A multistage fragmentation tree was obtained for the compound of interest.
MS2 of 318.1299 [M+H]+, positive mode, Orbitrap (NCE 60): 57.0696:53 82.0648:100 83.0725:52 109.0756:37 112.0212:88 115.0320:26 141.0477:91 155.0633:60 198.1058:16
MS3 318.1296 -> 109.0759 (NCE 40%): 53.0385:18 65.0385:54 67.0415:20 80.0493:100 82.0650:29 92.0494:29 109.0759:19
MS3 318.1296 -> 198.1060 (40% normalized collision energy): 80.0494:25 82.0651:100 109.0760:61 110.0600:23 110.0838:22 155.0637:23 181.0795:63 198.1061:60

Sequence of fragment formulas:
C13H24N3O2S2+ -(C4H8O2S)-> C9H16N3S+
Formula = C13H23N3O2S2
Smiles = CCCCS(=O)(=O)N1CCC(c2nnc(CC)s2)CC1
